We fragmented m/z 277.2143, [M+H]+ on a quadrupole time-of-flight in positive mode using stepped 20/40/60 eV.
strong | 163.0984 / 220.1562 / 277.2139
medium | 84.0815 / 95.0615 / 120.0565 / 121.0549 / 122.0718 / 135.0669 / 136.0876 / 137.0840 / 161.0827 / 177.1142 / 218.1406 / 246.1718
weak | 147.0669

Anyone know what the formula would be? C14H24N6. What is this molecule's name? 2,3-bis(4-methylpiperazin-1-yl)pyrazine. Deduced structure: CN1CCN(c2nccnc2N2CCN(C)CC2)CC1.
